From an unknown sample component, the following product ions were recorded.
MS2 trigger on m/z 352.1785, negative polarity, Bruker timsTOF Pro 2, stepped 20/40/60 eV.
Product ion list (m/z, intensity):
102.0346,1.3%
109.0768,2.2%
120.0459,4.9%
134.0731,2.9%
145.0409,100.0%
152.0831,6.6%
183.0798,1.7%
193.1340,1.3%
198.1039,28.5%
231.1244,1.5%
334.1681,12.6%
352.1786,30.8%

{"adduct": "[M-H]-", "neutral_mass": "353.1852", "precursor_ion": "C19H22N5O2-", "fragments": "334.1681 C19H20N5O-; 198.1039 C12H12N3-; 152.0831 C7H10N3O-", "neutral_losses": "H2O (water) to 334.1681", "formula": "C19H23N5O2", "rdbe": "11", "groups": "amide, benzene ring, pyrazole", "name": "N-(2-{5-[5-(propan-2-yl)-1H-pyrazol-3-yl]-1,2,4-oxadiazol-3-yl}butan-2-yl)benzamide", "smiles": "[nH]1nc(-c2nc(C(C)(CC)NC(=O)c3ccccc3)no2)cc1C(C)C"}
